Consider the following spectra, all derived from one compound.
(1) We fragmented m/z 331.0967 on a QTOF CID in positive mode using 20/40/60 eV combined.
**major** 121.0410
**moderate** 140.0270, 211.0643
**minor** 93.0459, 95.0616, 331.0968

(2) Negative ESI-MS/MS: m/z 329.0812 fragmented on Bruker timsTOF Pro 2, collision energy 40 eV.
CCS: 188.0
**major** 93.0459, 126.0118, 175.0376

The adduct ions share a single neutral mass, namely 330.0894 from 331.0967 as [M+H]+; 330.0885 from 329.0812 as [M-H]-.
formula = C16H15ClN4O2
fragments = from the [M+H]+ precursor, 211.0643 C10H12ClN2O+; 140.0270 C7H7ClN+
smiles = O=C(Nc1ccncc1)NC1CCN(c2ccccc2Cl)C1=O
